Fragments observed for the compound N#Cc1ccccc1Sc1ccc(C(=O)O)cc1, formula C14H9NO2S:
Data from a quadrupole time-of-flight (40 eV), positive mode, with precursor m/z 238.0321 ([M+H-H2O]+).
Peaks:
139.0548	85%
164.0493	6%
166.0651	8%
177.0576	13%
182.0192	5% [C12H6S+]
183.0266	33% [C12H7S+]
208.0214	6% [C13H6NS+]
209.0297	100% [C13H7NS+]
